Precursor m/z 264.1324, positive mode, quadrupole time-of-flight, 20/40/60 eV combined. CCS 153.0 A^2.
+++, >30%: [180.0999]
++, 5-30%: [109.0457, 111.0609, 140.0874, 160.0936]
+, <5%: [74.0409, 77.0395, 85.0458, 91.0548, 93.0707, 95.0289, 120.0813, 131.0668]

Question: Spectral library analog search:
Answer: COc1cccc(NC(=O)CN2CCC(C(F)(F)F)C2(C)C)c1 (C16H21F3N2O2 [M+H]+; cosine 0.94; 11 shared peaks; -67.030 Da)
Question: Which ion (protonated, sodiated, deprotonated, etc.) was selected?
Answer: [M+H]+
Question: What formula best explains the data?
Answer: C11H16F3N3O
Question: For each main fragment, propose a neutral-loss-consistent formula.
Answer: 180.0999 C8H13F3N+, 160.0936 C8H12F2N+, 140.0874 C8H11FN+, 111.0609 C7H8F+
Question: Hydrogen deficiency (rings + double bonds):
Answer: 4
Question: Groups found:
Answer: tertiary amine; pyrrolidine; trifluoromethyl
Question: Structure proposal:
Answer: Cc1noc(CN2CCC(C(F)(F)F)C2(C)C)n1
Question: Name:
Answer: 5-{[2,2-dimethyl-3-(trifluoromethyl)pyrrolidin-1-yl]methyl}-3-methyl-1,2,4-oxadiazole
